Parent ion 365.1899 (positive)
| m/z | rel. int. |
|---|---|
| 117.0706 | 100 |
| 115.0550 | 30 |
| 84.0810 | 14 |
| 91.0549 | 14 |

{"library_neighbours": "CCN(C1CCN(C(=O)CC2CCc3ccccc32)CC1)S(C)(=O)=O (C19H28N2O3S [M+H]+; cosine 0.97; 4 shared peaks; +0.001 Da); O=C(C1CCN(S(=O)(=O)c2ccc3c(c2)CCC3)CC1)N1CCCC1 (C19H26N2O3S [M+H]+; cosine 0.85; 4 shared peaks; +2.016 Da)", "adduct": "[M+H]+", "neutral_mass": "364.1821", "candidate_formulas": "C19H28N2O3S (+1.5 ppm), C16H26F6O2 (-3.0 ppm), C17H25FN6S (-5.3 ppm), C12H28F3N4O3P (-6.8 ppm); 58 CHNOPSFCl formulas within 10 ppm", "formula": "C19H28N2O3S", "precursor_ion": "C19H29N2O3S+", "fragments": "117.0706 C9H9+, 115.0550 C9H7+, 91.0549 C7H7+, 84.0810 C5H10N+", "groups": "amide; sulfonamide; benzene ring; piperidine", "smiles": "CCCS(=O)(=O)NC1CCN(C(=O)CC2CCc3ccccc32)CC1", "instrument": "Bruker timsTOF Pro 2", "collision_energy": "60 eV", "ccs": "188.9"}
